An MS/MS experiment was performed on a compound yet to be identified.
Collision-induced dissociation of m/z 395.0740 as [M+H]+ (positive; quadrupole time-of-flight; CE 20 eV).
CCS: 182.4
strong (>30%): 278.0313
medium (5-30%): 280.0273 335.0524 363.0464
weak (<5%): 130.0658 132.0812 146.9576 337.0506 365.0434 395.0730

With [M+H]+ as the ion type, we get M = 395.0740 - 1.0073 = 394.0667.
Mass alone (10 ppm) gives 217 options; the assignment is C17H18N2O5S2, error +2.6 ppm, RDBE 10.
Interpreting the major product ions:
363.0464 C16H15N2O4S2+, loss of methanol (CH4O)
335.0524 C15H15N2O3S2+, loss of C2H4O2
280.0273 C12H10NO5S+, loss of C5H9NS
278.0313 C13H12NO2S2+, loss of C4H7NO3
132.0812 C9H10N+, loss of C8H9NO5S2
130.0658 C9H8N+, loss of C8H11NO5S2
Fragment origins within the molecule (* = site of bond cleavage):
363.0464 *C(=O)CNC(=O)C1Cc2ccccc2CN1S(=O)(=O)c1cccs1
335.0524 *CNC(=O)C1Cc2ccccc2CN1S(=O)(=O)c1cccs1
278.0313 *C1Cc2ccccc2CN1S(=O)(=O)c1cccs1
132.0812 *C1Cc2ccccc2CN1*
The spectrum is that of methyl 2-{[2-(thiophene-2-sulfonyl)-1,2,3,4-tetrahydroisoquinolin-3-yl]formamido}acetate, C17H18N2O5S2, SMILES COC(=O)CNC(=O)C1Cc2ccccc2CN1S(=O)(=O)c1cccs1.
